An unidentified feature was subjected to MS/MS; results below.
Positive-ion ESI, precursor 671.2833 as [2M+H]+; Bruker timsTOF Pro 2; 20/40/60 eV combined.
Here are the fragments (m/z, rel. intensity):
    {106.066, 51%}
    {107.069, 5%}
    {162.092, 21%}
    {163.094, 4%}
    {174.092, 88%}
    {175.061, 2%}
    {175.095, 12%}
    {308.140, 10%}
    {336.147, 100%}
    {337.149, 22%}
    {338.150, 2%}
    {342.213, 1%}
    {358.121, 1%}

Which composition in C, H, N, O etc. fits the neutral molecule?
C18H17N5O2
Structure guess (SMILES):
O=C(NCc1ccc(NC(=O)C2CC2)cc1)c1ccc2[nH]nnc2c1
Which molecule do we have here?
N-[(4-cyclopropaneamidophenyl)methyl]-1H-1,2,3-benzotriazole-5-carboxamide
